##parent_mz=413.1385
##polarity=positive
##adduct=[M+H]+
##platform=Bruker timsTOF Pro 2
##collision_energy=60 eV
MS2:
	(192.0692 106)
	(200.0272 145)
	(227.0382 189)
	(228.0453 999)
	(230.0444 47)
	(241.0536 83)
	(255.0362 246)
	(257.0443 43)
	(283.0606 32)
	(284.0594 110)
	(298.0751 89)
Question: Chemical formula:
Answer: C21H21ClN4O3
Question: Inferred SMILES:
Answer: CN(CC(=O)N1CCOCC1)C(=O)c1ccc2ncn(-c3ccc(Cl)cc3)c2c1
